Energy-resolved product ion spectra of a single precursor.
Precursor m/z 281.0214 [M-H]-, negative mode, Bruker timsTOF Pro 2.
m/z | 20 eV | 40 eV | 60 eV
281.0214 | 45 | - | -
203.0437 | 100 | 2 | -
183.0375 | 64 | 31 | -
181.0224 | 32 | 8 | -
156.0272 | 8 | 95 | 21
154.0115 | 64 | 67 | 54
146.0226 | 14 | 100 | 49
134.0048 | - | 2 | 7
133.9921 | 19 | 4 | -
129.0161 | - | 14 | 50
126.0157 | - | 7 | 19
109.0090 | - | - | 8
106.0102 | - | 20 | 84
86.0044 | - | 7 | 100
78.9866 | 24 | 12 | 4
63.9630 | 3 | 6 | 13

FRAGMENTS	203.0437 C8H6F3N2O-, 183.0375 C8H5F2N2O-, 181.0224 C8H3F2N2O-, 156.0272 C7H4F2NO-, 154.0115 C7H2F2NO-, 146.0226 C6H3F3N-, 133.9921 C3H4NO3S-, 126.0157 C6H2F2N-
FORMULA	C9H9F3N2O3S
SMILES	CS(=O)(=O)NCC(=O)Nc1ccc(F)c(F)c1F
